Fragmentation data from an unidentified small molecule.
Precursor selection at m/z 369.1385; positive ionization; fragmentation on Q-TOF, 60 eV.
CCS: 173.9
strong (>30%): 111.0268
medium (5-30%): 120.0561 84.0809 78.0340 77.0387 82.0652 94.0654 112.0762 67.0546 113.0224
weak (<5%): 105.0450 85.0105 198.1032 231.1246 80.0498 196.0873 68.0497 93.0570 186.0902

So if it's [M+H]+, the molecule itself is 369.1385 - 1.0073 = 368.1312 Da.
Of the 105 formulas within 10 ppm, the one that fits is C19H20N4O2S (+1.4 ppm, RDBE 12).
So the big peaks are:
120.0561 C6H6N3+, loss of C13H15NO2S
112.0762 C6H10NO+, loss of C13H11N3OS
111.0268 C6H7S+, loss of C13H14N4O2
105.0450 C6H5N2+, loss of C13H16N2O2S
94.0654 C6H8N+, loss of C13H13N3O2S
84.0809 C5H10N+, loss of C14H11N3O2S; tetrahydropyridinium (piperidine type)
82.0652 C5H8N+, loss of C14H13N3O2S
78.0340 C5H4N+, loss of C14H17N3O2S
67.0546 C5H7+, loss of C14H14N4O2S
Rough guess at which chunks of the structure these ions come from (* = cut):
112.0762 *C(=O)N1CCC(*)CC1
111.0268 *Cc1ccsc1C
84.0809 *C1CCN(*)CC1
82.0652 *C1CCN(*)CC1
Final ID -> Cc1sccc1CC(=O)N1CCC(c2nc(-c3ccccn3)no2)CC1 | C19H20N4O2S
